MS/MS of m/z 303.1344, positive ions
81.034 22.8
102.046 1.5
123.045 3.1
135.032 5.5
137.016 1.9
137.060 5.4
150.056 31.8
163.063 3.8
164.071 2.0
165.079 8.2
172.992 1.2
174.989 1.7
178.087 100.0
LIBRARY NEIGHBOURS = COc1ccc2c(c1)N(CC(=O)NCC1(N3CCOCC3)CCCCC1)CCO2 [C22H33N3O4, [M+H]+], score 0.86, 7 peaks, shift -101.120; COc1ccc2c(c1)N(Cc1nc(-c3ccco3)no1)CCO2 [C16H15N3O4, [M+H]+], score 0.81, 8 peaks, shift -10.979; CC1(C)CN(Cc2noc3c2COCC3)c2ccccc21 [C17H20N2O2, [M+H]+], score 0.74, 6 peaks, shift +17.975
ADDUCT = [M+H]+
CANDIDATE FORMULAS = C16H24ClFS (0.0 ppm), C16H18N2O4 (+1.5 ppm), C13H22ClF3O2 (+3.6 ppm), C16H21ClF2O (+7.4 ppm), C14H17F3N2O2 (+9.6 ppm); 41 CHNOPSFCl formulas within 10 ppm
FORMULA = C16H18N2O4
FRAGMENTS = 178.087 C10H12NO2+, 150.056 C8H8NO2+, 81.034 C5H5O+
RDBE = 9
SMILES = COc1ccc2c(c1)N(CC(=O)NCc1ccco1)CCO2
INSTRUMENT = Bruker timsTOF Pro 2
COLLISION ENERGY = 40 eV
CCS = 171.2
